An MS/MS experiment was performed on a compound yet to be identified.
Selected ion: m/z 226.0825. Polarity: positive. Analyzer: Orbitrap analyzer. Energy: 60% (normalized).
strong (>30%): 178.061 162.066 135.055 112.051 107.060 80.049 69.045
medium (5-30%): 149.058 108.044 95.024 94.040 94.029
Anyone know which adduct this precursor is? [M+H]+. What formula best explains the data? C9H11N3O4. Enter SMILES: C(O)C1OC2C(Oc3nc(=N)ccn32)C1O.
